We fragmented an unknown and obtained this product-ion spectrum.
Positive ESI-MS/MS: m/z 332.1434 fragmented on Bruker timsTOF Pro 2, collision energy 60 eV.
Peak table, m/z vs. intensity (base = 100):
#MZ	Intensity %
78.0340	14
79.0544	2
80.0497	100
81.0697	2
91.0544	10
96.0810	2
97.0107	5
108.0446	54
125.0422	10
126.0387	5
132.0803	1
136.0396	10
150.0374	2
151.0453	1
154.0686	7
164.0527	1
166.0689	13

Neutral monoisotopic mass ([M+H]+): 332.1434 - 1.0073 = 331.1361 Da
10 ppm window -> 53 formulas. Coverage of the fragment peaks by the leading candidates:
C14H22FN3O3S -1.4 ppm, 98%
C17H21N3O2S +2.0 ppm, 96%
C15H26NO3PS -3.0 ppm, 96%
C16H26ClNO2S -3.5 ppm, 96%
Result: C17H21N3O2S (+2.0 ppm, RDBE 9). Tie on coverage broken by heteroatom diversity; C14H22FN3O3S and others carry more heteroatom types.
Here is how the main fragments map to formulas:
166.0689 C9H12NS+, loss of C8H10N2O2
154.0686 C8H12NS+, loss of C9H10N2O2
136.0396 C7H6NO2+, loss of C10H16N2S
126.0387 C6H8NS+, loss of C11H14N2O2
125.0422 C7H9S+, loss of C10H13N3O2
108.0446 C6H6NO+, loss of C11H16N2OS
97.0107 C5H5S+, loss of C12H17N3O2
80.0497 C5H6N+, loss of C12H16N2O2S
78.0340 C5H4N+, loss of C12H18N2O2S
Matched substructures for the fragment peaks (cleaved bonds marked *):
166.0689 *CC1CCCc2sc(C)nc21
154.0686 *C1CCCc2sc(C)nc21
136.0396 *C(=O)Cn1ccccc1=O
126.0387 *CCc1sc(C)nc1*
This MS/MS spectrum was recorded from Cc1nc2c(s1)CCCC2CN(C)C(=O)Cn1ccccc1=O, which has the formula C17H21N3O2S.
